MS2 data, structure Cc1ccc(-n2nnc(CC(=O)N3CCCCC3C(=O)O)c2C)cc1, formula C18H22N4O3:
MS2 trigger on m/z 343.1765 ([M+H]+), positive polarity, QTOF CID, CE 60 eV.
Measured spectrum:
{84.082, 59%}
{91.055, 30%}
{115.055, 34%}
{117.058, 4%}
{117.070, 3%}
{118.065, 3%}
{128.070, 14%}
{130.066, 7%}
{131.073, 4%}
{132.081, 10%}
{142.066, 19%}
{143.074, 76%}
{145.088, 4%}
{156.081, 14%}
{157.089, 43%}
{158.097, 100%}
